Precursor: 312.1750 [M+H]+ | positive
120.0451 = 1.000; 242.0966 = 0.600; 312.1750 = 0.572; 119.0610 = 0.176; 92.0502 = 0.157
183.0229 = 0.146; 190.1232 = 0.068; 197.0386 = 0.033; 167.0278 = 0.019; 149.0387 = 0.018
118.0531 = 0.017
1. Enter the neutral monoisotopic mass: 311.1667
2. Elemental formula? C15H25N3O2S
3. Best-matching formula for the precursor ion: C15H26N3O2S+
4. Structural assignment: CN(C)S(C)(=O)=NC(=O)c1ccc(NCC(C)(C)C)cc1
5. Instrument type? Bruker timsTOF Pro 2
6. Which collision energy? 20/40/60 eV combined
7. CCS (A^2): 187.3
